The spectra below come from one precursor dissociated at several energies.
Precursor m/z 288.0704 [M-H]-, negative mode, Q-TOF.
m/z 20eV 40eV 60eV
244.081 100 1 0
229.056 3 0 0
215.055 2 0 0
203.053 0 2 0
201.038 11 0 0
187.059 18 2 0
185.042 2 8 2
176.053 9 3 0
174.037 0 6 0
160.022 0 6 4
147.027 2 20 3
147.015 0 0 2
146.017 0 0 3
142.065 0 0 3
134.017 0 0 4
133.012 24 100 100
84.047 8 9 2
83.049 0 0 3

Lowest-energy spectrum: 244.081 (C14H14NOS-) on top. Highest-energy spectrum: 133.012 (C8H5S-) on top.
Fragments	244.081 C14H14NOS-, 201.038 C12H9OS-, 147.027 C9H7S-, 133.012 C8H5S-
Formula	C15H15NO3S
Smiles	CN(Cc1csc2ccccc12)C(=O)C1(C(=O)O)CC1
